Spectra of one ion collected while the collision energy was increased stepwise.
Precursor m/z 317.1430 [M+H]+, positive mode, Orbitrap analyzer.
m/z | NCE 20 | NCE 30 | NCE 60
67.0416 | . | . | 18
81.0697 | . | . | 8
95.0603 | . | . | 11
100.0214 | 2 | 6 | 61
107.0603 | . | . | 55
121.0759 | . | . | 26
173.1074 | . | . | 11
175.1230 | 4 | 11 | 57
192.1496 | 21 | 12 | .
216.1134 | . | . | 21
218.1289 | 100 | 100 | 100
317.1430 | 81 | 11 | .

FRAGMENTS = 218.1289 C12H16N3O+, 216.1134 C12H14N3O+, 192.1496 C11H18N3+, 175.1230 C11H15N2+, 173.1074 C11H13N2+, 121.0759 C7H9N2+, 107.0603 C6H7N2+, 100.0214 C4H6NS+
FORMULA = C16H20N4OS
SMILES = O=C(NCC1CCN(c2ccccn2)CC1)Nc1cccs1
